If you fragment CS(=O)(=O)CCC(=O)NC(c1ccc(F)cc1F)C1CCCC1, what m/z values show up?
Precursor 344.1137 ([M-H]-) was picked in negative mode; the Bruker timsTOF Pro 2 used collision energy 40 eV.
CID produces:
- abundant: 78.986
- less abundant: 63.963 / 149.029 / 169.052 / 223.084
Ion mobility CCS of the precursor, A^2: 188.9
